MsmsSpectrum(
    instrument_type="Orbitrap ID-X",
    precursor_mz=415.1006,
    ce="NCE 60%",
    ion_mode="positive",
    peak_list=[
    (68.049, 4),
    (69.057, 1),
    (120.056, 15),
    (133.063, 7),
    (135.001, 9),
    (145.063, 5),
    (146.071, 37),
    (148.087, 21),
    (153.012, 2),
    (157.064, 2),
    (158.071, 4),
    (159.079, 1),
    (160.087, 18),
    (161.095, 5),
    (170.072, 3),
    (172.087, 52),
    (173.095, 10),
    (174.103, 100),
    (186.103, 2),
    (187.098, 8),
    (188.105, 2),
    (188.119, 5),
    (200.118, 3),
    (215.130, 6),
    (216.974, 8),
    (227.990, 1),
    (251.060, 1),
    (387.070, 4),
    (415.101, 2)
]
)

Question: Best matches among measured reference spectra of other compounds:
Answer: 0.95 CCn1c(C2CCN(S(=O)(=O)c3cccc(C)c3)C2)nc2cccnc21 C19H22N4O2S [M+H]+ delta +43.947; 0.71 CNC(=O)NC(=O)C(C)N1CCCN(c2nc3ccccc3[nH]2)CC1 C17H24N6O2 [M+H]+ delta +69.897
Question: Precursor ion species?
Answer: [M+H]+
Question: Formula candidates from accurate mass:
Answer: C18H18N6O2S2 (+0.1 ppm), C25H18O4S (+1.8 ppm), C13H20ClFN4O8 (-4.9 ppm); 132 CHNOPSFCl formulas within 5 ppm
Question: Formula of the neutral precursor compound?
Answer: C18H18N6O2S2
Question: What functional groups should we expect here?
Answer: sulfonamide, benzene ring, pyridine, pyrrolidine, imidazole
Question: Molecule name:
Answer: 4-[(3-{3-ETHYL-3H-IMIDAZO[4,5-B]PYRIDIN-2-YL}PYRROLIDIN-1-YL)SULFONYL]-2,1,3-BENZOTHIADIAZOLE
Question: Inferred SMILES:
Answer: CCn1c(C2CCN(S(=O)(=O)c3cccc4nsnc34)C2)nc2cccnc21
